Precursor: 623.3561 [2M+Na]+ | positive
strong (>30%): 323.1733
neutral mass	300.1838
formula	C18H24N2O2
precursor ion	C36H48N4NaO4+
fragments	323.1733 C18H24N2NaO2+
instrument	Bruker timsTOF Pro 2
collision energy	20 eV
ccs	247.9
